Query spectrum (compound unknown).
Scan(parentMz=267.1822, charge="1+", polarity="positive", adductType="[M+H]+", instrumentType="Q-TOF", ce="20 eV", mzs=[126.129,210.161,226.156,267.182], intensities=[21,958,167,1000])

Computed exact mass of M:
266.1743
Which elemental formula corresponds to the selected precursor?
C13H23N4O2+
Main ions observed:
226.156 C11H20N3O2+
Write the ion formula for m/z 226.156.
C11H20N3O2+
Which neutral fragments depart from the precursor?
C2H3N (acetonitrile) to 226.156
Formula:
C13H22N4O2
Double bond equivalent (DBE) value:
5
What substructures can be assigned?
amide, tertiary amine, pyrrolidine
SMILES:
CCN1CC(NC(=O)Cc2nonc2C)C(C)(C)C1
